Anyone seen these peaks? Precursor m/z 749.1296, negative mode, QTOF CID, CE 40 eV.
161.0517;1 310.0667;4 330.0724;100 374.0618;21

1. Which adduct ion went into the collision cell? [2M-H]-
2. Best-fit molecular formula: C17H14FN3O4S
3. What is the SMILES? O=C(O)Cc1cccc(NS(=O)(=O)c2cnn(-c3ccccc3F)c2)c1
